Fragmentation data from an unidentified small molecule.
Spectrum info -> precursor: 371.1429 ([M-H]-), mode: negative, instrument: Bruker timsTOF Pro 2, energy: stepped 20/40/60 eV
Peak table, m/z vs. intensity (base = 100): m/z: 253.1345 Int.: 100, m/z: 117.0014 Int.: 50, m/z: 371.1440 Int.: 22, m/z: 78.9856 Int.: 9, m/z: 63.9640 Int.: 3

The [M-H]- assignment implies a neutral mass of 371.1429 + 1.0073 = 372.1502 Da.
Mass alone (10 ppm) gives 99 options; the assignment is C20H24N2O3S, error -1.6 ppm, RDBE 10.
Product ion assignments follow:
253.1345 C16H17N2O-, loss of C4H6O2S
117.0014 C4H5O2S-, loss of C16H18N2O
78.9856 CH3O2S-, loss of C19H20N2O
63.9640 O2S-, loss of C20H23N2O
Answer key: N-(1,1-dioxo-1lambda6-thiolan-3-yl)-2-[(naphthalen-1-yl)methyl]pyrrolidine-1-carboxamide (C20H24N2O3S); SMILES O=C(NC1CCS(=O)(=O)C1)N1CCCC1Cc1cccc2ccccc12
